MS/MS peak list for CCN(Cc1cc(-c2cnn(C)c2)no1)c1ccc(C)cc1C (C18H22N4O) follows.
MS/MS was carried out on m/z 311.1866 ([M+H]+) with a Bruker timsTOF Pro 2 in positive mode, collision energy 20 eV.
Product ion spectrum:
peak_mz = 149.1209, 162.1287, 134.0971, 311.1875
Abundance = 100, 15, 10, 6
CCS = 179.3
